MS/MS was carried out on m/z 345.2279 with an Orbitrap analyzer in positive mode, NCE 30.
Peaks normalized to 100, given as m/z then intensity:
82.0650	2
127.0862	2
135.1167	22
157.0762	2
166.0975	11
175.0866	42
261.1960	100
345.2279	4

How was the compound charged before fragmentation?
[M+H]+
Calc. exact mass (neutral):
344.2212
What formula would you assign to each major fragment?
261.1960 C16H25N2O+; 166.0975 C8H12N3O+; 135.1167 C10H15+
Q: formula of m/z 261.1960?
C16H25N2O+
Single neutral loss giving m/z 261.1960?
C3H4N2O
Identify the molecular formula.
C19H28N4O2
Unsaturation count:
8
What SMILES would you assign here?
Cc1nc(C2CCCN2CC(=O)NC2C3CC4CC(C3)CC2C4)no1
